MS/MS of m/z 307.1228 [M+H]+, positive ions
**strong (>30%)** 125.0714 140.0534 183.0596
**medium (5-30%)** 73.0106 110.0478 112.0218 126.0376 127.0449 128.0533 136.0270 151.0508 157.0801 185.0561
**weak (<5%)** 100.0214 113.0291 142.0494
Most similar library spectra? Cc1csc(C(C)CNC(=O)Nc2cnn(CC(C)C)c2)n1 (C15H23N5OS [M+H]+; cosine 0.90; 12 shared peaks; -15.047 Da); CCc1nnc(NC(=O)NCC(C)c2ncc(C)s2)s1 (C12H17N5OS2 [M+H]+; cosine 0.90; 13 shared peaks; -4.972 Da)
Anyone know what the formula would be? C14H18N4O2S
Annotate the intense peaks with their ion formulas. 183.0596 C8H11N2OS+, 157.0801 C7H13N2S+, 140.0534 C7H10NS+, 128.0533 C6H10NS+, 125.0714 C6H9N2O+
Structural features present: methoxy, urea, pyridine, thiazole
Which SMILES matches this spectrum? COc1ncccc1NC(=O)NCC(C)c1ncc(C)s1
Instrument: Bruker timsTOF Pro 2
Collision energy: 20/40/60 eV combined
Collision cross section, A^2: 171.1
